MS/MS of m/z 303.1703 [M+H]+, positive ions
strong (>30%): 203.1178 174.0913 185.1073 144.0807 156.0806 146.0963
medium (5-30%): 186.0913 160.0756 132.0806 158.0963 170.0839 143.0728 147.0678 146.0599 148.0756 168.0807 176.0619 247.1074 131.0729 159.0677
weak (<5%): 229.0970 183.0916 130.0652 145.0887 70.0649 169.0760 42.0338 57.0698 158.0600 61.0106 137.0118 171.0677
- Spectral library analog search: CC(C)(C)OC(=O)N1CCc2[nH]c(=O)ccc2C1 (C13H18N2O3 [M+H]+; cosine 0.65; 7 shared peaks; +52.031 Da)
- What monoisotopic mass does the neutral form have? 302.1630
- Formula: C17H22N2O3
- Annotated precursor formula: C17H23N2O3+
- Please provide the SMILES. CC(C)(C)OC(=O)N1CCC2(CC1)Cc1ncccc1C2=O
- Which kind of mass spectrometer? Orbitrap ID-X
- Energy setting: NCE 60
